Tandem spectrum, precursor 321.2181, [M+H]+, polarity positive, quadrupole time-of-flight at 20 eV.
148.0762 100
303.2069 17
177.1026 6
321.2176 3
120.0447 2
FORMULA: C18H28N2O3
SMILES: CC(C)(CNC(=O)c1cc[nH]c1C1CCC1)C1(O)CCOCC1
